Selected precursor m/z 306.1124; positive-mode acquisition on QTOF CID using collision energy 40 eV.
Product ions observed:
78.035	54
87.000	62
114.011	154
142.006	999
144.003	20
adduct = [M+H]+
formula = C14H16ClN5O
smiles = Clc1cc(C(=O)N2CCN(c3ncccn3)CC2)n(C)c1
